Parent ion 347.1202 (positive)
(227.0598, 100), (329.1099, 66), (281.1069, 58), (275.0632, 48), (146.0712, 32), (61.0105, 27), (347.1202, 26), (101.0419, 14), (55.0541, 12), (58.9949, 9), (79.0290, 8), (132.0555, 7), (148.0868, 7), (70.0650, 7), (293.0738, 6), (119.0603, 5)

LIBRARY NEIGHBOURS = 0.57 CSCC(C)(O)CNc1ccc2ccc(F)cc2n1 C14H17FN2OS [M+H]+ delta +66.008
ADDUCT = [M+H]+
CANDIDATE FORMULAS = C18H16F2N2O3 (+0.1 ppm), C13H22N4O3S2 (-1.2 ppm), C8H14F4N8O3 (+1.2 ppm), C21H15FN2O2 (+3.4 ppm); 45 CHNOPSFCl formulas within 5 ppm
FORMULA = C13H22N4O3S2
PRECURSOR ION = C13H23N4O3S2+
NEUTRAL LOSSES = H2O (water) to 329.1099
SMILES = CSCC(C)(O)CNc1ccc(S(=O)(=O)NCC2CC2)nn1
INSTRUMENT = Orbitrap ID-X, MSn scans merged into one pseudo-MS2
COLLISION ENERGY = stepped or merged NCE 20/30/40/60
